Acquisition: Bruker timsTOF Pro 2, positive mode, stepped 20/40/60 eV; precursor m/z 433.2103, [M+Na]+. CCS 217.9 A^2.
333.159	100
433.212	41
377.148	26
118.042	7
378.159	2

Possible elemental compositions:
C24H30N2O4 (+1.3 ppm), C24H30F4O (-5.4 ppm), C16H32ClF5N4 (-6.1 ppm), C19H36ClFN2O2S (+9.9 ppm); 80 CHNOPSFCl formulas within 10 ppm
What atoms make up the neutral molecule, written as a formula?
C24H30N2O4
Resolved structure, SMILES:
CC(C)(C)OC(=O)N1CCC(NC(=O)c2ccc(COc3ccccc3)cc2)CC1
